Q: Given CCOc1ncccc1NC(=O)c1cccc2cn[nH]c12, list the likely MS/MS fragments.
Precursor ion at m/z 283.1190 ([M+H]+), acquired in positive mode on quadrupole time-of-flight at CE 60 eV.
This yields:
strong (>30%): 90.034 [C6H4N+] 117.045 [C7H5N2+]
medium (5-30%): 145.040 [C8H5N2O+] 144.055 [C8H6N3+] 155.061
weak (<5%): 128.050 63.023 [C5H3+] 89.038
